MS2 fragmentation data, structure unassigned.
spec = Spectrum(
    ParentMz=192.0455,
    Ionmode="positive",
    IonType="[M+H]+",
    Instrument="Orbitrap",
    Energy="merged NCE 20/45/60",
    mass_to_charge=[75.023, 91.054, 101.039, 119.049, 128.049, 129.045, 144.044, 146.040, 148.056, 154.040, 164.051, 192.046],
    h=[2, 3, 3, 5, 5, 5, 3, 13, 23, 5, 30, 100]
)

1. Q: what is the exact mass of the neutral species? 191.0383
2. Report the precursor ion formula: C10H7FNO2+
3. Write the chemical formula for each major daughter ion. 164.051 C9H7FNO+; 148.056 C9H7FN+; 146.040 C9H5FN+
4. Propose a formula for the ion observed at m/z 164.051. C9H7FNO+
5. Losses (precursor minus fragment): CO (carbon monoxide) to 164.051, CO2 (carbon dioxide) to 148.056, CH2O2 (formic acid (or H2O + CO)) to 146.040
6. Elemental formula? C10H6FNO2
7. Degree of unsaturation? 8
8. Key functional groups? carboxylic acid, benzene ring, pyridine, aryl fluoride
9. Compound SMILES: O=C(O)c1cnc2ccc(F)cc2c1
